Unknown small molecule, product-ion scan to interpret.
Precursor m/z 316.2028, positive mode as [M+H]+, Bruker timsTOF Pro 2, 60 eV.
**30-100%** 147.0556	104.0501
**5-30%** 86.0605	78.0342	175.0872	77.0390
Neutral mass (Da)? 315.1947
Interpret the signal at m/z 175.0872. C10H11N2O+
What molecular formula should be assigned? C18H25N3O2
Molecular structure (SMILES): O=C(Nc1ccc(C2CCC2)cn1)N1CCOCC1CC1CC1
